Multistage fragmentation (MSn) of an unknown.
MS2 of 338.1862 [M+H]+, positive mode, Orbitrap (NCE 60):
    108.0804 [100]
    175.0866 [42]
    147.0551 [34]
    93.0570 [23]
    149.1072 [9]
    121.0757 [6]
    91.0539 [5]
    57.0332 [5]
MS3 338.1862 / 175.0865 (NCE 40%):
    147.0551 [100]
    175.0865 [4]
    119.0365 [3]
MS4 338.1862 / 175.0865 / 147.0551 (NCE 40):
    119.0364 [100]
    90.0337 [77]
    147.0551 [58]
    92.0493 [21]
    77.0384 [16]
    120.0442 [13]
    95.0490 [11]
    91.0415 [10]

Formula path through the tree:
C20H24N3O2+, minus C10H13NO gives C10H11N2O+, minus C2H4 gives C8H7N2O+
Formula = C20H23N3O2
Smiles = CCC(=O)N1CCCc2ccc(NC(=O)Nc3cccc(C)c3)cc21
